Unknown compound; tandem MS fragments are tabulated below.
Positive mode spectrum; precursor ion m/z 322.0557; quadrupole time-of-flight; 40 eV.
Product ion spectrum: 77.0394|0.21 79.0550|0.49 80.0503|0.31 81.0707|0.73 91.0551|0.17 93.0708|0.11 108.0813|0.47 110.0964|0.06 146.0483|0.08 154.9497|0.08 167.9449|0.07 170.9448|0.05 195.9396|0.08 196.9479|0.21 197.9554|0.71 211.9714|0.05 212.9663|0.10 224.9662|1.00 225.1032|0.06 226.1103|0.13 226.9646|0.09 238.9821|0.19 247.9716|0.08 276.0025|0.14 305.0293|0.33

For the [M+H]+ case the neutral comes to 322.0557 - 1.0073 = 321.0484 Da.
The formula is C14H16BrN3O (+2.3 ppm, RDBE 8).
Consistent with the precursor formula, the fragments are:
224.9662 C8H6BrN2O+, loss of C6H11N
197.9554 C7H5BrNO+, loss of C7H12N2
108.0813 C7H10N+, loss of C7H7BrN2O
81.0707 C6H9+, loss of C8H8BrN3O
79.0550 C6H7+, loss of C8H10BrN3O
Assign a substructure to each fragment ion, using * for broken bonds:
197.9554 *c1noc2ccc(Br)cc12
108.0813 *C1CCC2CN(*)CC12
It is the C14H16BrN3O compound drawn as C12CN(c3noc4ccc(Br)cc34)CC1CCC2N.
